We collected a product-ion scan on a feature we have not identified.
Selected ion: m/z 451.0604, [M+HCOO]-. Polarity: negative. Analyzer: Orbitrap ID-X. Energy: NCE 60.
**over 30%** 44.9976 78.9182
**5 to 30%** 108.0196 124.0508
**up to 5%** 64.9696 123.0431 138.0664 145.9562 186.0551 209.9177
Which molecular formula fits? C17H19BrN4O3
SMILES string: COc1ccc(Br)c(C(=O)N2CCC(n3cc(NC(C)=O)cn3)C2)c1
